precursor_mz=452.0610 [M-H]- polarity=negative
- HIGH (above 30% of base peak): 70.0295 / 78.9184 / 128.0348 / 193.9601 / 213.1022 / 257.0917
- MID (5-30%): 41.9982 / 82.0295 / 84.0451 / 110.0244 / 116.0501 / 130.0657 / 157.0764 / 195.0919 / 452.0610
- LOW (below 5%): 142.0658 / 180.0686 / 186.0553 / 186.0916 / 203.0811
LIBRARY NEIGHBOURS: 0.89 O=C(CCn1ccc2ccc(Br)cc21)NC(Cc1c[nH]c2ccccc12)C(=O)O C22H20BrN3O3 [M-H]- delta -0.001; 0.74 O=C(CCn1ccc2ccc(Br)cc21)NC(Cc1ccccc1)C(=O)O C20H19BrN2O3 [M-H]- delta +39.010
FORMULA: C22H20BrN3O3
PRECURSOR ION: C22H19BrN3O3-
FRAGMENTS: 257.0917 C14H13N2O3-; 213.1022 C13H13N2O-; 193.9601 C8H5BrN-; 128.0348 C5H6NO3-; 84.0451 C4H6NO-; 78.9184 Br-; 70.0295 C3H4NO-; 41.9982 CNO-
DIAGNOSTIC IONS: 78.9184 = bromide, 41.9982 = cyanate
SMILES: c1ccc2c(ccn2CCC(=O)NC(Cc2c[nH]c3ccccc23)C(=O)O)c1Br
INSTRUMENT: Orbitrap ID-X, MSn scans merged into one pseudo-MS2
COLLISION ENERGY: merged NCE 15/20/40/60
